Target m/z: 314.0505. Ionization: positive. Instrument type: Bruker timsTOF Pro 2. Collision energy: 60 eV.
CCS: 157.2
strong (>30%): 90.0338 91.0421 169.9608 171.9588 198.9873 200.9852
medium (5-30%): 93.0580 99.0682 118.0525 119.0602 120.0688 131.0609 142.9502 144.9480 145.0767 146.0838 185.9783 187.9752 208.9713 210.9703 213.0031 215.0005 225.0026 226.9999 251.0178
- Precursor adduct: [M+H]+
- Identify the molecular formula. C12H16BrN3O2
- What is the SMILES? Cc1cc(Br)cnc1N1CCCC(O)(C(N)=O)C1
- What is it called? 1-(5-bromo-3-methylpyridin-2-yl)-3-hydroxypiperidine-3-carboxamide
